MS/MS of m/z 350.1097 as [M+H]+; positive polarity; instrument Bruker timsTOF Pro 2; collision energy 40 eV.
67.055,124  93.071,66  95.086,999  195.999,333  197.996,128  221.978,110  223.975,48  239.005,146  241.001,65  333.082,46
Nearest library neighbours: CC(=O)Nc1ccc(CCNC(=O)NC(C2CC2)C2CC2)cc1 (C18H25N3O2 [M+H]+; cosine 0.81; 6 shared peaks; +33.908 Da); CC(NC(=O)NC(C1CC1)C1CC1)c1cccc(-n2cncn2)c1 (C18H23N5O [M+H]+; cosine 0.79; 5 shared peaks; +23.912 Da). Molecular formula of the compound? C17H20ClN3OS. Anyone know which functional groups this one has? amide, primary amine, benzene ring, aryl chloride. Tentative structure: CC1(N)CCC(NC(=O)c2cc(-c3ccc(Cl)cc3)ns2)CC1. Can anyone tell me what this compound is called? N-(4-amino-4-methylcyclohexyl)-3-(4-chlorophenyl)-1,2-thiazole-5-carboxamide.
